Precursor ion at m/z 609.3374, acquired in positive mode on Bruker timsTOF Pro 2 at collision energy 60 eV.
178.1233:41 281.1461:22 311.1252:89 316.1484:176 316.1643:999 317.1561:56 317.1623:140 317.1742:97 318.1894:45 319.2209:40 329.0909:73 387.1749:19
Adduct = [2M+Na]+
Formula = C15H23N3O3
Smiles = C(=O)(Cn1nc(C)c(C(=O)OC)c1C)N1CCCCC1C
